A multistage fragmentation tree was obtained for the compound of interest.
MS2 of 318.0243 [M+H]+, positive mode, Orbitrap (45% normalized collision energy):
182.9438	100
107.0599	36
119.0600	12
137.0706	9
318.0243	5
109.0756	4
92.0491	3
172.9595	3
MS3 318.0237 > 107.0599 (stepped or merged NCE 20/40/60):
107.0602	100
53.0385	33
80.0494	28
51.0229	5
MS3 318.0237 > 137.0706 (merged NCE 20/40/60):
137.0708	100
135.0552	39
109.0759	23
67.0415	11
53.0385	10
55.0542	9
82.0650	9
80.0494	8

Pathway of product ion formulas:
C14H13BrN3O+ -(C8H6BrNO)-> C6H7N2+
formula	C14H12BrN3O
smiles	O=C(c1cccc(Br)c1)N1CCc2ncncc2C1
